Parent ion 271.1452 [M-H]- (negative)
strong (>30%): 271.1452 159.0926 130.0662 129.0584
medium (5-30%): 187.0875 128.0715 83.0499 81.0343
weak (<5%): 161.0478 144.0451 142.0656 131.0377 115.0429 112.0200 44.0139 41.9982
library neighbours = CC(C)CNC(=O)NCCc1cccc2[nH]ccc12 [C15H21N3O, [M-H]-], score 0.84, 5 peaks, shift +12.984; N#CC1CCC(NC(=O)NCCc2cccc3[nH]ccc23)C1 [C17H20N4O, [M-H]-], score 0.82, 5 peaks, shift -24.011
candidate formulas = C16H20N2O2 (0.0 ppm), C7H22FN6O2P (-0.4 ppm), C8H22ClFN6O (-1.1 ppm); 9 CHNOPSFCl formulas within 5 ppm
formula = C16H20N2O2
precursor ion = C16H19N2O2-
fragments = 187.0875 C11H11N2O-, 159.0926 C10H11N2-, 130.0662 C9H8N-, 129.0584 C9H7N-, 128.0715 C6H10NO2-, 83.0499 C5H7O-, 81.0343 C5H5O-, 41.9982 CNO-
rdbe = 8
smiles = O=C(NCCc1ccc2[nH]ccc2c1)C1(O)CCCC1
instrument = Orbitrap ID-X, MSn scans merged into one pseudo-MS2
collision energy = merged NCE 20/40/45/60
